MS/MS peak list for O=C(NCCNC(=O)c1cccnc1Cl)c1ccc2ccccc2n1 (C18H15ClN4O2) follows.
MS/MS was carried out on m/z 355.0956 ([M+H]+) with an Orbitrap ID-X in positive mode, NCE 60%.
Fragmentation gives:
# S over 30%
139.990 [C6H3ClNO+], 146.060, 183.032 [C8H8ClN2O+]
# M 5 to 30%
44.050 [C2H6N+], 112.039, 128.049 [C9H6N+], 130.005, 155.060 [C10H7N2+], 199.087 [C12H11N2O+]
# W up to 5%
99.006, 111.995 [C5H3ClN+], 174.055
